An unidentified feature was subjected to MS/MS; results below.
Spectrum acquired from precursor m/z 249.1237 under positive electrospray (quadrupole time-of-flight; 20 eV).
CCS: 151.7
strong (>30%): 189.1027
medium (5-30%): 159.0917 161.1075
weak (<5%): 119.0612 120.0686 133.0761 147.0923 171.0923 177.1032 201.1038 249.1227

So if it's [M+H]+, the molecule itself is 249.1237 - 1.0073 = 248.1164 Da.
Entry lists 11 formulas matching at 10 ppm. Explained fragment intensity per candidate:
C13H16N2O3 +1.3 ppm, 100%
C11H21O4P -5.3 ppm, 95%
C7H17N6O2P +5.5 ppm, 98%
C11H13FN6 -8.7 ppm, 99%
The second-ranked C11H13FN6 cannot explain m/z 201.1038, whereas C13H16N2O3 assigns it as C12H13N2O+.
The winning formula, C13H16N2O3, shows a +1.3 ppm deviation and RDBE 7.
The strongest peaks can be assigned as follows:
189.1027 C11H13N2O+, loss of C2H4O2
171.0923 C11H11N2+, loss of C2H6O3
161.1075 C10H13N2+, loss of C3H4O3
159.0917 C10H11N2+, loss of C3H6O3
Spectrum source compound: COCC(=O)Nc1ccccc1N1CCCC1=O, C13H16N2O3.
